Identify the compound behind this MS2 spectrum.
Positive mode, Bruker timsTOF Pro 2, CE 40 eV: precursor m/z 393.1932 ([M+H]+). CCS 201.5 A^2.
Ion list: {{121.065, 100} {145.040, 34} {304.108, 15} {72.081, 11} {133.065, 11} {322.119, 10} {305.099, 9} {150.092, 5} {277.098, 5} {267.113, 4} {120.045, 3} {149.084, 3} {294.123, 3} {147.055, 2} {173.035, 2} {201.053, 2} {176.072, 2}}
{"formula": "C22H24N4O3", "smiles": "COc1ccc(C(CNC(=O)c2nc3ccccc3c(=O)[nH]2)N2CCCC2)cc1"}
